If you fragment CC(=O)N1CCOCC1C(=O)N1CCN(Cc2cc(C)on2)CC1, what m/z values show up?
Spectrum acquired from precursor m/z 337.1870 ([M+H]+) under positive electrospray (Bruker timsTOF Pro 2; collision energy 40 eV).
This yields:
86.0610 999 C4H8NO+
99.0922 90 C5H11N2+
128.0713 645 C6H10NO2+
156.0662 57 C7H10NO3+
182.1295 68 C9H16N3O+
CCS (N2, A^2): 176.6
